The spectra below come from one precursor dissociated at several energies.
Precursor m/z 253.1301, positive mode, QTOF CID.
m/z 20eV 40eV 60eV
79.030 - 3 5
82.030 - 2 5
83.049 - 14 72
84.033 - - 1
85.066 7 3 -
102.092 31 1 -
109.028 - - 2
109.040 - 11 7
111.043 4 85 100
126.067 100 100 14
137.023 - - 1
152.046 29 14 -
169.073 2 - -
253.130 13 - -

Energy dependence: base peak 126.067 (C5H8N3O+) at low CE -> 111.043 (C6H7O2+) at high CE.
Adduct	[M+H]+
Fragments	152.046 C6H6N3O2+; 126.067 C5H8N3O+; 111.043 C6H7O2+; 109.040 C5H5N2O+; 102.092 C5H12NO+; 83.049 C5H7O+
Formula	C11H16N4O3
Smiles	COc1cncnc1NC(=O)NCC1CCCO1
